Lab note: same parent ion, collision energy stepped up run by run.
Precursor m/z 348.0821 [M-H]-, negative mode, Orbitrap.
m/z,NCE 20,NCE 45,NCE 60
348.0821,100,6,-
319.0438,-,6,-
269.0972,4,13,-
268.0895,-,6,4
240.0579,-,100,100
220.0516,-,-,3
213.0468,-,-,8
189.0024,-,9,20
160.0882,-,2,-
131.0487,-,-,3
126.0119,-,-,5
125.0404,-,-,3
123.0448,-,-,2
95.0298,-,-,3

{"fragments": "189.0024 C7H6FO3S-", "formula": "C16H16FN3O3S", "smiles": "CCn1cnc2cc(NS(=O)(=O)c3ccc(OC)c(F)c3)ccc21"}
